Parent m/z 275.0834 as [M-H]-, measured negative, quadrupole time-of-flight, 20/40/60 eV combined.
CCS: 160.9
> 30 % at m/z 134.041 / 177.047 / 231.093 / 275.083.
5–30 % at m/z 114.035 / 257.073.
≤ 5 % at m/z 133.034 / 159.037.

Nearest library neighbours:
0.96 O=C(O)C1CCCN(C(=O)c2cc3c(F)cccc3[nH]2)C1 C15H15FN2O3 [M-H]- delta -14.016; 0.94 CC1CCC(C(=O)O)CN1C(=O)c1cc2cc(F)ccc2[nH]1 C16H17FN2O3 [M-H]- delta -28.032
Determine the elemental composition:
C14H13FN2O3
Product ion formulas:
231.093 C13H12FN2O-, 177.047 C9H6FN2O-, 134.041 C8H5FN-
RDBE:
9
Translate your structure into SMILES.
c1c(C(=O)N2CCC(C(=O)O)C2)[nH]c2ccc(F)cc12
